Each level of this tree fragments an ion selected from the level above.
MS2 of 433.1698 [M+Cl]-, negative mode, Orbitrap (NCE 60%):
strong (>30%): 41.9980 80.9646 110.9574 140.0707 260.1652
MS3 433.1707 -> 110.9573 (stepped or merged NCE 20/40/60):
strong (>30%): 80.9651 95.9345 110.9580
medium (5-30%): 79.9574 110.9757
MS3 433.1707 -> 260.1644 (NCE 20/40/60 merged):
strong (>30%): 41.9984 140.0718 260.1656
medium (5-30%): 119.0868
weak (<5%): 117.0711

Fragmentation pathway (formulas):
C23H27ClFN2O3- -(C7H5ClFNO)-> C16H22NO2-
Top-ranked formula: C23H27FN2O3
Which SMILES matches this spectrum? c1ccc(C(CC)C(=O)NC2CCCC(OC(=O)Nc3ccc(F)cc3)C2)cc1
